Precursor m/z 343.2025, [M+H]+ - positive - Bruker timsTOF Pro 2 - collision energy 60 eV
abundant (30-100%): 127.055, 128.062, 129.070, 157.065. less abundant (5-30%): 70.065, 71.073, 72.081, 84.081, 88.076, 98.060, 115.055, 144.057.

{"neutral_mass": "342.1943", "precursor_ion": "C20H27N2O3+", "fragments": "157.065 C11H9O+; 129.070 C10H9+; 128.062 C10H8+; 127.055 C10H7+; 88.076 C4H10NO+", "formula": "C20H26N2O3", "rdbe": "9", "groups": "amide; tertiary amine; benzene ring; morpholine", "smiles": "CC(C)(CNC(=O)COc1cccc2ccccc12)N1CCOCC1"}
